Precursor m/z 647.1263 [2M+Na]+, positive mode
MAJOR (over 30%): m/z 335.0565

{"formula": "C15H12N4O2S", "instrument": "Bruker timsTOF Pro 2", "collision_energy": "20/40/60 eV combined", "ccs": "242.4"}
